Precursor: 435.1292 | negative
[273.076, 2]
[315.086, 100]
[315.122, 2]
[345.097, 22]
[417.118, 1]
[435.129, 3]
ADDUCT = [M-H]-
FORMULA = C21H24O10
FRAGMENTS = 345.097 C18H17O7-; 315.086 C17H15O6-
SMILES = O=C(CCc1ccc(O)cc1)c1c(O)cc(O)c(C2OC(CO)C(O)C(O)C2O)c1O
NAME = Nothofagin
INSTRUMENT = Orbitrap ID-X
COLLISION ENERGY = NCE 20
